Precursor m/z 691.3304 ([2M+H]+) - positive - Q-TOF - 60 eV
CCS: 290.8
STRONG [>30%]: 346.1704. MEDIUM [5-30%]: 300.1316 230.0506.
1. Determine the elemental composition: C17H23N5OS
2. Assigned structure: CCOC(CCNc1ccc2nnc(-c3ccsc3)n2n1)C(C)C
